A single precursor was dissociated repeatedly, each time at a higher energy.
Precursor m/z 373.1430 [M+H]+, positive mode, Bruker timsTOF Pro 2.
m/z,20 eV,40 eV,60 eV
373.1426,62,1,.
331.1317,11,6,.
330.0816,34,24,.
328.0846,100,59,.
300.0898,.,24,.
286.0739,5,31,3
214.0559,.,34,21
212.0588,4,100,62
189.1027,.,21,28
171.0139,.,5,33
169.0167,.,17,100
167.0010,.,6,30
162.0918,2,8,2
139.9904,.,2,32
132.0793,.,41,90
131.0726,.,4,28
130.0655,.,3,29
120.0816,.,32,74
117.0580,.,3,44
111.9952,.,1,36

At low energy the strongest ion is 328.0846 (C17H15ClN3O2+), but at high energy 169.0167 (C7H6ClN2O+) outgrows it.
Question: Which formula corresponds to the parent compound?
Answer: C19H21ClN4O2
Question: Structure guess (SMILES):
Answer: CC(=O)Nc1ccc2c(c1)CN(c1ncc(C(=O)N(C)C)cc1Cl)CC2
